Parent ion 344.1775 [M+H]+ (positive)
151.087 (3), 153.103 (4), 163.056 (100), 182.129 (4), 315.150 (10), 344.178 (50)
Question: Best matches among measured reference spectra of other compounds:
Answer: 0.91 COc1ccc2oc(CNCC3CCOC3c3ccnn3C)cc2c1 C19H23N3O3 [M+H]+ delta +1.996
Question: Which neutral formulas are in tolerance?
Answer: C19H22FN3O2 (+1.8 ppm), C11H26FN5O4S (+3.7 ppm), C24H22FN (-9.9 ppm); 44 CHNOPSFCl formulas within 10 ppm
Question: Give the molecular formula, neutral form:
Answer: C19H22FN3O2
Question: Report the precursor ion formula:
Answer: C19H23FN3O2+
Question: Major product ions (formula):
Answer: 315.150 C18H20FN2O2+; 182.129 C9H16N3O+; 163.056 C10H8FO+; 153.103 C8H13N2O+
Question: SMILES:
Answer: Cc1c(CNCC2CCOC2c2ccnn2C)oc2ccc(F)cc12
Question: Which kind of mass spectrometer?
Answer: Bruker timsTOF Pro 2
Question: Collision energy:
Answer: 20 eV
Question: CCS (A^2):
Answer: 173.2
